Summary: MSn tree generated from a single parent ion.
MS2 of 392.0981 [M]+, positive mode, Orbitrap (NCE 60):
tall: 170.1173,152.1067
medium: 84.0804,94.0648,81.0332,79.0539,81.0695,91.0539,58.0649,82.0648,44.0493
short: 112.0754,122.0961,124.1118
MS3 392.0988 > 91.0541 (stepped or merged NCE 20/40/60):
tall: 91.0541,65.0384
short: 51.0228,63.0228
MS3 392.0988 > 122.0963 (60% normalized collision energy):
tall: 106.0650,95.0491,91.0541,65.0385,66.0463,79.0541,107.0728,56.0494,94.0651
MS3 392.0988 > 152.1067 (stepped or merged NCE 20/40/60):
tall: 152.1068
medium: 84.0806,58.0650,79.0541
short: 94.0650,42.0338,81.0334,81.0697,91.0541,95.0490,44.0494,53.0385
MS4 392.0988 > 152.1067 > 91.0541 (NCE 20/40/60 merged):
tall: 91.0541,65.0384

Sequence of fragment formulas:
C19H22NO4S2+ -(C12H15NO4S2)-> C7H7+
C19H22NO4S2+ -(C11H10O4S2)-> C8H12N+
C19H22NO4S2+ -(C10H8O3S2)-> C9H14NO+ -(C2H7NO)-> C7H7+
Question: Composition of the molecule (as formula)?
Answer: C19H22NO4S2+
Question: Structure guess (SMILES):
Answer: C[N+]1(C)C2CC(OC(=O)C(O)(c3cccs3)c3cccs3)CC1C1OC12
Question: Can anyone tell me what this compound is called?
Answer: Tiotropium
